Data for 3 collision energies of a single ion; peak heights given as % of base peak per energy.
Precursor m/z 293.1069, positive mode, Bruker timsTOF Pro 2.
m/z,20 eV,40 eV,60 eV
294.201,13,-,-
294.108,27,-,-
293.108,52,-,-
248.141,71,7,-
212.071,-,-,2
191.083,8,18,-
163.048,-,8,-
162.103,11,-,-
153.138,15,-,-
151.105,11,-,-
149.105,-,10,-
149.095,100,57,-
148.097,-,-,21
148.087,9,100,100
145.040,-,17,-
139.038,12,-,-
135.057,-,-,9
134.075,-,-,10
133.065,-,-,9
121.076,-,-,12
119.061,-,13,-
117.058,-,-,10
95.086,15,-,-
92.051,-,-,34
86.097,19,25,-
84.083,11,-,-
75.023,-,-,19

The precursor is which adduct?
[M+H]+
Peak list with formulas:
191.083 C7H15N2O2S+, 148.087 C8H10N3+, 121.076 C7H9N2+, 119.061 C7H7N2+, 117.058 C8H7N+, 92.051 C6H6N+
Top-ranked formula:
C13H16N4O2S
Structure, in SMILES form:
CN1CCN(S(=O)(=O)CC2(C#N)CC2)c2cnccc21
